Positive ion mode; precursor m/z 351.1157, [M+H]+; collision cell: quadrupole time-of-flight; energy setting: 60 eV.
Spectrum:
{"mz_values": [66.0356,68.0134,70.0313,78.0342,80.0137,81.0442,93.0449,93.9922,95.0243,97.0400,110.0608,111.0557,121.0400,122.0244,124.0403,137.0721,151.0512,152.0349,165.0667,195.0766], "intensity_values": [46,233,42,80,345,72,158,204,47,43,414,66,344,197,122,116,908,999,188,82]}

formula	C17H16F2N2O4
smiles	O=C(c1noc2c1COCC2)N1CCOCC1c1cc(F)cc(F)c1
name	3-(3,5-difluorophenyl)-4-{4H,6H,7H-pyrano[3,4-d][1,2]oxazole-3-carbonyl}morpholine
